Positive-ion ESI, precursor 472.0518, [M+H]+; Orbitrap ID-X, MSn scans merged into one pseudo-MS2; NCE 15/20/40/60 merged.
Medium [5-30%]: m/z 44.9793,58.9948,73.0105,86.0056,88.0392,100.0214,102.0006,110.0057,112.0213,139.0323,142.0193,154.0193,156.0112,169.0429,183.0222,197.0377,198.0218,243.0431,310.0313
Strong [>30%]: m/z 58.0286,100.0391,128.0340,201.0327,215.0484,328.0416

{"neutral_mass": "471.0453", "formula": "C15H17N7O5S3", "class": "Amino acids, peptides, and analogues", "smiles": "COC1(NC(=O)CSCC#N)C(=O)N2C(C(=O)O)=C(CSc3nnnn3C)CSC21", "name": "cefmetazole"}
